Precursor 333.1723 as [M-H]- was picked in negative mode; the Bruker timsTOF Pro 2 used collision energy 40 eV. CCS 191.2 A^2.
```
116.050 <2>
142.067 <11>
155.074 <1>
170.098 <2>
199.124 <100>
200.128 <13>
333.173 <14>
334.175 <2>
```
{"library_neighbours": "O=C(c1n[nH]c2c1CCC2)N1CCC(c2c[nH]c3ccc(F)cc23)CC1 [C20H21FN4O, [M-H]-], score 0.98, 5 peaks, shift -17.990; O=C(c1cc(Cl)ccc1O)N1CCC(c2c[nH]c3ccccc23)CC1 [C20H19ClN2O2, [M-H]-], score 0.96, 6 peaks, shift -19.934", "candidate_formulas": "C20H22N4O (+0.6 ppm), C13H27N4O4P (+7.7 ppm), C16H28ClFN2O2 (-8.3 ppm), C12H23FN6O4 (+9.3 ppm); 34 CHNOPSFCl formulas within 10 ppm", "formula": "C20H22N4O", "smiles": "O=C(c1n[nH]c2c1CCC2)N1CCC(c2c[nH]c3ccccc23)CC1"}
